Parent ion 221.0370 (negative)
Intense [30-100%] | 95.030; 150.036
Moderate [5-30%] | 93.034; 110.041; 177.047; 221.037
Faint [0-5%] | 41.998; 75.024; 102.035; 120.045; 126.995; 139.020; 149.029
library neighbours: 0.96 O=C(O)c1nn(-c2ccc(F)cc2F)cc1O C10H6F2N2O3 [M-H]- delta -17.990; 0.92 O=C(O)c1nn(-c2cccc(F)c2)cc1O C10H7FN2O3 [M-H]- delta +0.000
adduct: [M-H]-
formula: C10H7FN2O3
fragments: 177.047 C9H6FN2O-; 95.030 C6H4F-
groups: carboxylic acid, benzene ring, pyrazole, aryl fluoride
smiles: c1cccc(F)c1-n1cc(O)c(C(=O)O)n1
instrument: Orbitrap ID-X
collision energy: NCE 30%
